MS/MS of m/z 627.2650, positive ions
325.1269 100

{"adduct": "[2M+Na]+", "neutral_mass": "302.1379", "formula": "C15H18N4O3", "fragments": "325.1269 C15H18N4NaO3+", "instrument": "Bruker timsTOF Pro 2", "collision_energy": "20 eV", "ccs": "254.8"}
